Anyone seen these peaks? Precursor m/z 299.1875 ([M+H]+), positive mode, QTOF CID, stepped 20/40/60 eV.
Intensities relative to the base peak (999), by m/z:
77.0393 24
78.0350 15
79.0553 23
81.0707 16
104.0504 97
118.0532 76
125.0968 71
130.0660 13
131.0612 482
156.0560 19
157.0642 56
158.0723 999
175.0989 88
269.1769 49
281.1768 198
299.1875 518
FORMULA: C17H22N4O
GROUPS: secondary amine; pyridine; pyrazole
SMILES: c1cnc(-n2cccn2)c(CNC2CCOC23CCCC3)c1
